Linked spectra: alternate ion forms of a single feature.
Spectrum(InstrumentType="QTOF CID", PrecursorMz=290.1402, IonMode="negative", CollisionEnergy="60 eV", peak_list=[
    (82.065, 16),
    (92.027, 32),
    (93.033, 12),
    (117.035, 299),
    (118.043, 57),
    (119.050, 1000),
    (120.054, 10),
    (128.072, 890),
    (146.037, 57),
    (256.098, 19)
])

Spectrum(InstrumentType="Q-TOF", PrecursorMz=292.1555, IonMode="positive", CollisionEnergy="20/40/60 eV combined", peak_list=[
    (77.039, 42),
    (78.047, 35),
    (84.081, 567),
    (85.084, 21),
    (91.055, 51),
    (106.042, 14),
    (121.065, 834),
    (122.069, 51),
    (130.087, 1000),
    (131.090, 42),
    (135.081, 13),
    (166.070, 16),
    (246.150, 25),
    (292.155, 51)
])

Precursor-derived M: 291.1475 from 290.1402 as [M-H]-, 291.1482 from 292.1555 as [M+H]+.
Formula: C16H21NO4
Fragments: from the [M+H]+ precursor, 130.087 C6H12NO2+; 121.065 C8H9O+; 91.055 C7H7+; 84.081 C5H10N+; 77.039 C6H5+
Smiles: COc1ccc(CCC(=O)N2CCCCC2C(=O)O)cc1
